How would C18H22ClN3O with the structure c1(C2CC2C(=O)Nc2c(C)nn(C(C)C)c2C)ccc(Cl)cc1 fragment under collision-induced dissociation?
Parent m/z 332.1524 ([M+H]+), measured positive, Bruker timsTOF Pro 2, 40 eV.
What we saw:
m/z 144.0575; 100.0% / 95.0606; 38.3% C5H7N2+ / 290.1056; 34.2% C15H17ClN3O+ / 110.0716; 25.6% C5H8N3+ / 179.0264; 22.9% C10H8ClO+ / 112.0873; 18.7% C5H10N3+ / 143.0497; 12.1% C10H7O+ / 151.0314; 11.7% C9H8Cl+ / 115.0547; 11.0% C9H7+ / 138.0666; 7.8% C6H8N3O+ / 116.0618; 6.3% C9H8+ / 125.0156; 4.1% C7H6Cl+ / 178.0977; 3.5% C9H12N3O+ / 161.0160; 3.5% C10H6Cl+ / 196.0528; 3.1% C10H11ClNO+ / 272.0954; 2.6% C15H15ClN3+ / 150.1034; 2.2% C8H12N3+.
